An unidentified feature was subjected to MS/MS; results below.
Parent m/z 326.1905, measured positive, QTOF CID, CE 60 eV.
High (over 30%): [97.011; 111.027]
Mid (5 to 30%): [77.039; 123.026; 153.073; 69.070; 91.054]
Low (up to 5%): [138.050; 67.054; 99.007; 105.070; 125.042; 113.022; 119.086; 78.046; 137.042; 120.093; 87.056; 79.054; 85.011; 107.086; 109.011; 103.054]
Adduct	[M+H]+
Precursor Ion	C16H28N3O2S+
Formula	C16H27N3O2S
Rdbe	5
Name	2-[(carbamoylmethyl)(propan-2-yl)amino]-N-[2,2-dimethyl-1-(thiophen-2-yl)propyl]acetamide
Smiles	CC(C)N(CC(N)=O)CC(=O)NC(c1cccs1)C(C)(C)C
